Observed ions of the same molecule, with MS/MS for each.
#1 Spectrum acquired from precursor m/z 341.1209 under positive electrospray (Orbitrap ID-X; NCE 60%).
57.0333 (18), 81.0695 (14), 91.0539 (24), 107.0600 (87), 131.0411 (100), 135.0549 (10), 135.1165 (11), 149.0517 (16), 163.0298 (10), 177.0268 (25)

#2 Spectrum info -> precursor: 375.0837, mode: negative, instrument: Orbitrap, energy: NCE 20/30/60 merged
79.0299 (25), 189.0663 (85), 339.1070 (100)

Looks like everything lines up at 340.1136 from 341.1209 as [M+H]+; 340.1143 from 375.0837 as [M+Cl]- neutral.
1. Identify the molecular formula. C15H15F3N4O2
2. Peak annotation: from the [M+Cl]- precursor, 339.1070 C15H14F3N4O2-; 79.0299 C4H3N2-
3. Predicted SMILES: CCC(=O)Nc1ccc(NC(=O)c2cc(C(F)(F)F)nn2C)cc1
